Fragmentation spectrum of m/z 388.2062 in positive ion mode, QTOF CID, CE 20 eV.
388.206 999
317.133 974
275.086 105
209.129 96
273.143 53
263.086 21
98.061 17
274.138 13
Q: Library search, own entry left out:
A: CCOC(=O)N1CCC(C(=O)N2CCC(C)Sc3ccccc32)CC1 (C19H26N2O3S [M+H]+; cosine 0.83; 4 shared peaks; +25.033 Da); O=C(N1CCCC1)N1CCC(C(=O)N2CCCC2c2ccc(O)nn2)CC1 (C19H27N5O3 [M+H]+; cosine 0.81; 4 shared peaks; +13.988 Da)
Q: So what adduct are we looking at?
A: [M+H]+
Q: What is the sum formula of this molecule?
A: C21H29N3O2S
Q: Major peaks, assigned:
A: 317.133 C17H21N2O2S+; 275.086 C14H15N2O2S+; 273.143 C16H21N2S+; 209.129 C11H17N2O2+
Q: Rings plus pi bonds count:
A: 9
Q: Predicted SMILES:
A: c12ccccc1N(C(=O)C1CCN(C(=O)N3CCCC3)CC1)CCC(C)S2
